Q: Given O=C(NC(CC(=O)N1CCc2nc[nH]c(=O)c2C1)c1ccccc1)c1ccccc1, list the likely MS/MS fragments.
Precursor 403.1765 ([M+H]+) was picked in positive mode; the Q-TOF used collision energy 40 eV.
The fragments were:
Product m/z|I
77.039|6
103.055|10
105.034|100
123.056|9
131.050|75
150.067|50
151.053|32
152.083|6
178.062|60
210.093|25
CCS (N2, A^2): 203.0
